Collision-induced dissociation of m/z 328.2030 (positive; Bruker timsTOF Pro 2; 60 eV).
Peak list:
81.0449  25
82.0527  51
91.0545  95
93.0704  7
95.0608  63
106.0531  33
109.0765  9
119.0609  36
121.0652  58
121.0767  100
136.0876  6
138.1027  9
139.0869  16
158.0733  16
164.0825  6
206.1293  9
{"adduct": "[M+H]+", "neutral_mass": "327.1947", "precursor_ion": "C19H26N3O2+", "fragments": "121.0767 C7H9N2+; 95.0608 C5H7N2+; 91.0545 C7H7+", "diagnostic_ions": "91.0545 = benzyl/tropylium", "formula": "C19H25N3O2", "rdbe": "9", "groups": "amide, methoxy, benzene ring, imidazole", "smiles": "C1CC(NC(=O)CC(C)Cc2ccccc2OC)Cn2ccnc21"}
